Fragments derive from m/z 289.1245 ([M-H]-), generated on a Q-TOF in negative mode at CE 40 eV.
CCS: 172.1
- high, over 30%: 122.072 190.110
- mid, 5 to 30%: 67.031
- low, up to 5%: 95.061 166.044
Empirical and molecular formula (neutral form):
C13H18N6S
Output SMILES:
n1sc(NC(C)c2nnc3n2CCCC3)nc1C1CC1
